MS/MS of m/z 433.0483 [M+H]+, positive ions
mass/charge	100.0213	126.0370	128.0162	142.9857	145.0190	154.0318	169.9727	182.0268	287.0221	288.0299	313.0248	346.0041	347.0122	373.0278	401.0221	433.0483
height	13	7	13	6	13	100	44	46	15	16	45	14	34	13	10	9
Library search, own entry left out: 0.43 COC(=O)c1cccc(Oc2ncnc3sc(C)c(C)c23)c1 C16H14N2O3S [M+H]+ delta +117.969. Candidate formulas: C14H7F2N10O3P (+0.5 ppm), C14H11ClF6N4O3 (-3.2 ppm), C17H15F3N2O4S2 (-3.5 ppm), C15H19Cl2FO9 (+4.6 ppm); 176 CHNOPSFCl formulas within 5 ppm. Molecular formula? C17H15F3N2O4S2. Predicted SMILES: COC(=O)C(C)Sc1nc2c(c(=O)n1-c1ccc(OC(F)(F)F)cc1)SCC2. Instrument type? Orbitrap ID-X. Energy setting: NCE 45%.
